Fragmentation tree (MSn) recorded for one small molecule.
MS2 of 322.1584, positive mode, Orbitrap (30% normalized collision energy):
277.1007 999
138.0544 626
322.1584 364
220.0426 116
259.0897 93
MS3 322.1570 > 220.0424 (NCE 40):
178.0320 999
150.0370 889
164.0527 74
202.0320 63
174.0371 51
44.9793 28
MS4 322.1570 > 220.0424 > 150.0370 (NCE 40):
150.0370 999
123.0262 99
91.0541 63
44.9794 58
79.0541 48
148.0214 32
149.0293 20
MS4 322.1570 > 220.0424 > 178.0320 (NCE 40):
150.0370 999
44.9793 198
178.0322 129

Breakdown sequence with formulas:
C16H24N3O2S+ -(C5H14N2)-> C11H10NO2S+ -(C3H2O2)-> C8H8NS+
C16H24N3O2S+ -(C5H14N2)-> C11H10NO2S+ -(C2H2O)-> C9H8NOS+
Give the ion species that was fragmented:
[M+H]+
Molecular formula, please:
C16H23N3O2S
Output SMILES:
Cc1ccc2c(c1)NC(=O)C(CC(=O)NCCCN(C)C)S2
